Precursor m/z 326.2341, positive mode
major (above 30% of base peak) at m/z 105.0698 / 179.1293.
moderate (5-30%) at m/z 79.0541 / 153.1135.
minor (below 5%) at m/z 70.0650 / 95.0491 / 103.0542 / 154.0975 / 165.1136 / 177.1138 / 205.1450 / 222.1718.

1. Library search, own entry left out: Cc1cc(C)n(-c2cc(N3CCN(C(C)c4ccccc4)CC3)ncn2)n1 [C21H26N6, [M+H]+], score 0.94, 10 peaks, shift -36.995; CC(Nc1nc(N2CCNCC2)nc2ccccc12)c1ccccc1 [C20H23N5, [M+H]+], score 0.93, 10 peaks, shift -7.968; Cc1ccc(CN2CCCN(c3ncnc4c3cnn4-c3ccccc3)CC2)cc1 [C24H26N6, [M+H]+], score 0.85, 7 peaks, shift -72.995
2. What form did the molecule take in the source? [M+H]+
3. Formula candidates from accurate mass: C19H27N5 (+0.5 ppm), C11H31N7O2S (+2.5 ppm), C16H28FN5O (-3.0 ppm), C18H31NO4 (+4.7 ppm); 5 CHNOPSFCl formulas within 5 ppm
4. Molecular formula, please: C19H27N5
5. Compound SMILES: Cc1cc(N(C)C)nc(N2CCN(C(C)c3ccccc3)CC2)n1
6. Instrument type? Orbitrap ID-X
7. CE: 60% (normalized)
